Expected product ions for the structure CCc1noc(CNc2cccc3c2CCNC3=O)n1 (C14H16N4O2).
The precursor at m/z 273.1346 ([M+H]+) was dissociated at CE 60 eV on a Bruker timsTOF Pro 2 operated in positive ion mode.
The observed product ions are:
{104.0499, 54.6} C7H6N+, {116.0501, 43.3} C8H6N+, {117.0580, 93.6} C8H7N+, {130.0658, 35.2} C9H8N+, {131.0614, 64.6} C8H7N2+, {132.0690, 74.3} C8H8N2+, {144.0455, 47.6} C9H6NO+, {160.0642, 100.0} C9H8N2O+
CCS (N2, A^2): 167.7
